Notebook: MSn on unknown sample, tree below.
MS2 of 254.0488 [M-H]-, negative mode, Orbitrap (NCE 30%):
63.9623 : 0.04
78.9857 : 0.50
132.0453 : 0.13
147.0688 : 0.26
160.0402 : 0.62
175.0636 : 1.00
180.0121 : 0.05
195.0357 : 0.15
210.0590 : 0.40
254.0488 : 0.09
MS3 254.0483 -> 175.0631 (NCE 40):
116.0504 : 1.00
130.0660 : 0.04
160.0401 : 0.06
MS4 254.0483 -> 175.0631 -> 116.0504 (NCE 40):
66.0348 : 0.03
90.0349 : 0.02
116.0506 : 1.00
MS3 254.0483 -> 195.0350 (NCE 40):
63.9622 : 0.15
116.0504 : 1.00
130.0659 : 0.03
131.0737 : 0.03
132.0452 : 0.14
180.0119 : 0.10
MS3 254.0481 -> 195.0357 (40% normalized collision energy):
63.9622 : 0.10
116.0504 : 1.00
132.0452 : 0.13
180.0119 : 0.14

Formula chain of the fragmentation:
C11H12NO4S- -(CH3O2S)-> C10H9NO2- -(C2H3O2)-> C8H6N-
C11H12NO4S- -(C2H3O2)-> C9H9NO2S-
C11H12NO4S- -(C2H3O2)-> C9H9NO2S-
State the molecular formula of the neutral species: C11H13NO4S. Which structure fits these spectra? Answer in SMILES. CC1Cc2cc(C(=O)O)ccc2N1S(C)(=O)=O.
